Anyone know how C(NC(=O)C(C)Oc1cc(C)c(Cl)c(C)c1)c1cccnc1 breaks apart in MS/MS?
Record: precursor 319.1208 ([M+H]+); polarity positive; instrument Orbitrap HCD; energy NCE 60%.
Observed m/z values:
80.0491 3
92.0491 8
106.0647 21
107.0599 100
163.0863 3
